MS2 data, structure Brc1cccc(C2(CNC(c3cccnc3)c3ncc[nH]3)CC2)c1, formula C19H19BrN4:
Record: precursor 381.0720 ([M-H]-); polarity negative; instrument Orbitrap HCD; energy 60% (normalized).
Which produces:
172.021  23
158.072  151 "C9H8N3-"
157.064  1000 "C9H7N3-"
156.056  99 "C9H6N3-"
109.009  27
78.918  771 "Br-"
67.030  29 "C3H3N2-"
